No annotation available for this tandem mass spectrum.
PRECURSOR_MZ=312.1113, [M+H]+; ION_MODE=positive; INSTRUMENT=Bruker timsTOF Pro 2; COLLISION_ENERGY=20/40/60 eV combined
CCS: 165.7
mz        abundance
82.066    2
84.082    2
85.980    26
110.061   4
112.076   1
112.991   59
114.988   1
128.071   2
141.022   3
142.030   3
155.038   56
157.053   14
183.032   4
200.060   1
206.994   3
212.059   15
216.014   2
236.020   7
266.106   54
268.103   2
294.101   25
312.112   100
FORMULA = C14H18ClN3O3
SMILES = CC(C)c1ncc(Cl)c(C(=O)N2CCC(C(=O)O)CC2)n1
